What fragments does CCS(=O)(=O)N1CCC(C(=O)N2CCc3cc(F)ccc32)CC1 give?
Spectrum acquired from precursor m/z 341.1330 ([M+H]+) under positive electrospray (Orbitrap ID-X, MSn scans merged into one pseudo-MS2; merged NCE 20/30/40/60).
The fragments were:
peak_mz | RelativeIntensity
--- | ---
56.0495 | 208
68.0494 | 112
82.0651 | 91
84.0808 | 706
122.0270 | 578
138.0713 | 344
176.0739 | 999
204.0689 | 324
